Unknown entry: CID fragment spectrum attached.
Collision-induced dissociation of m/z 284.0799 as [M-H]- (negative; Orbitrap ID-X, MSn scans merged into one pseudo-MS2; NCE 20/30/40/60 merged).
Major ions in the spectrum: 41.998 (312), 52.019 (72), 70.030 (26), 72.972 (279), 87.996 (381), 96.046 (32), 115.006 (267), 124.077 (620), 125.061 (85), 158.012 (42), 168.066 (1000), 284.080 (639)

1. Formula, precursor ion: C12H15ClN3O3-
2. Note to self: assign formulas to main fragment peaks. 168.066 C8H10NO3-; 125.061 C7H9O2-; 124.077 C7H10NO-; 115.006 C4H4ClN2-; 41.998 CNO-
3. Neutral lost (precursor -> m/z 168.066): C4H5ClN2
4. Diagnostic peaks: 41.998 = cyanate
5. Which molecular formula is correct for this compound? C12H16ClN3O3
6. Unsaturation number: 6
7. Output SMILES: Cn1ncc(Cl)c1C(=O)NC1CCC(C(=O)O)CC1
8. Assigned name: 4-(4-chloro-1-methyl-1H-pyrazole-5-amido)cyclohexane-1-carboxylic acid
